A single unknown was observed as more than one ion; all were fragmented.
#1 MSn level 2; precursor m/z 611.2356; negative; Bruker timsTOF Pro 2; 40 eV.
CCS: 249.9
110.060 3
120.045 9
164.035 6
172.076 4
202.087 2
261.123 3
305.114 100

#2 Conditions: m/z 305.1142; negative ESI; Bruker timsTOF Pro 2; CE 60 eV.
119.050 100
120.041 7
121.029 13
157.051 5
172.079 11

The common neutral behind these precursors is 306.1214 from 611.2356 as [2M-H]-; 306.1215 from 305.1142 as [M-H]-.
- Which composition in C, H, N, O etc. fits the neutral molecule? C15H18N2O5
- Product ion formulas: from the [2M-H]- precursor, 305.114 C15H17N2O5-, 261.123 C14H17N2O3-, 172.076 C11H10NO-, 164.035 C8H6NO3-, 120.045 C7H6NO-
- What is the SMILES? NC(=O)CC1(NC(=O)c2ccc(C(=O)O)cc2)CCOCC1
